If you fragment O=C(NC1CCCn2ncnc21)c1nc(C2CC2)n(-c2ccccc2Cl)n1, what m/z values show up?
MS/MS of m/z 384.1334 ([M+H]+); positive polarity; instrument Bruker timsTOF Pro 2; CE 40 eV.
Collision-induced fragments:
add_peak(122.0717, 100) [C6H8N3+]; add_peak(151.0068, 4); add_peak(220.0647, 4) [C11H11ClN3+]; add_peak(246.0436, 71) [C12H9ClN3O+]; add_peak(263.0701, 8) [C12H12ClN4O+]; add_peak(264.0646, 2)
CCS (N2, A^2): 196.6
